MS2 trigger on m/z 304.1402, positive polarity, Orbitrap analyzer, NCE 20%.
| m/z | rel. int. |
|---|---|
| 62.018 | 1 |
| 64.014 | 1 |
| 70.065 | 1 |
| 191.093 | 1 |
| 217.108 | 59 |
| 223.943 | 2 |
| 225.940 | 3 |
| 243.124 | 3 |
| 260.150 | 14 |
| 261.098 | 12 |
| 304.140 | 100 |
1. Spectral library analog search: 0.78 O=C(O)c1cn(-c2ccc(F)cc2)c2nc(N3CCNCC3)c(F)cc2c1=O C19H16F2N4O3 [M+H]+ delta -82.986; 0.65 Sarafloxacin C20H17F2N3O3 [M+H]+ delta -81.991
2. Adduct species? [M+H]+
3. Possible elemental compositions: C12H19F2N5S (0.0 ppm), C10H22FNO8 (-0.1 ppm), C14H17N5O3 (-0.7 ppm), C14H25NO2S2 (+0.8 ppm); 15 CHNOPSFCl formulas within 5 ppm
4. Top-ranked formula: C14H17N5O3
5. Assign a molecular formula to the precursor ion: C14H18N5O3+
6. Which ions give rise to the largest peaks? 261.098 C12H13N4O3+; 260.150 C13H18N5O+; 217.108 C11H13N4O+
7. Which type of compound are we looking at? Organoheterocyclic compounds > Diazinanes > Piperazines
8. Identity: pipemidic acid
9. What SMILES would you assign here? CCn1cc(C(=O)O)c(=O)c2cnc(N3CCNCC3)nc21
